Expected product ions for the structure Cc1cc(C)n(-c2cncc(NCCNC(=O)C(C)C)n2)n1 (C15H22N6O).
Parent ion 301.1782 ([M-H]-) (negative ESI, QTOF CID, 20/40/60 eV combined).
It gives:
- high [above 30% of base peak]: 95.062 / 188.094 / 301.179
- mid [5-30%]: 231.137
- low [below 5%]: 86.061 / 92.026
